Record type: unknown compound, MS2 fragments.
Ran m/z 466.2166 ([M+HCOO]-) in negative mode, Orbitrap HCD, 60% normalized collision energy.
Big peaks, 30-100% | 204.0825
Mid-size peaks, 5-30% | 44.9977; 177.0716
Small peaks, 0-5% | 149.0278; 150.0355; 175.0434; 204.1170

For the [M+HCOO]- case the neutral comes to 466.2166 - 44.9982 = 421.2184 Da.
Taking C22H29F2N3O3 from the 47 candidates at 5 ppm (+1.7 ppm error, RDBE 9).
Annotated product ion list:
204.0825 C12H11FNO-, loss of C11H19FN2O4
177.0716 C11H10FO-, loss of C12H20FN3O4
Match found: C22H29F2N3O3 / O=C1CC(NC(=O)C2(c3ccc(F)cc3F)CCCC2)CN1CCN1CCOCC1
